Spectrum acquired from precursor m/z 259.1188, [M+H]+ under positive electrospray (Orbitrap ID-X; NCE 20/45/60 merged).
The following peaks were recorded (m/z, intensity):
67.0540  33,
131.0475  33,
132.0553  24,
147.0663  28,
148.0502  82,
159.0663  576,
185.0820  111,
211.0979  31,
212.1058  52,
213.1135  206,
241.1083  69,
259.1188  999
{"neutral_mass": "258.1117", "precursor_ion": "C13H15N4O2+", "formula": "C13H14N4O2", "rdbe": "9", "smiles": "C1CN(c2ccc3nccnc3n2)CCC1C(=O)O"}
